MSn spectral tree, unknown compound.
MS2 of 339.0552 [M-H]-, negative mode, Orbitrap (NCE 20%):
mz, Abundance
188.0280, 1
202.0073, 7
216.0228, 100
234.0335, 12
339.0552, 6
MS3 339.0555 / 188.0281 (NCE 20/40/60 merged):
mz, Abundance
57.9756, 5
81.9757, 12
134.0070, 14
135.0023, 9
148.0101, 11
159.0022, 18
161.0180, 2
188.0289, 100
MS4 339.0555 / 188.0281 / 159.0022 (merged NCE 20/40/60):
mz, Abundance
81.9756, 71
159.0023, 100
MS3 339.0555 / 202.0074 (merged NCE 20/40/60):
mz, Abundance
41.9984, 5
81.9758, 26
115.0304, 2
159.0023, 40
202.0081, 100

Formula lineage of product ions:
C16H11N4O3S-, minus C7H5NO3 gives C9H6N3S-, minus CH3N gives C8H3N2S-
C16H11N4O3S-, minus C7H7NO2 gives C9H4N3OS-
FORMULA	C16H12N4O3S
SMILES	O=C(Cn1cnc2c(sc3ncccc32)c1=O)NCc1ccco1
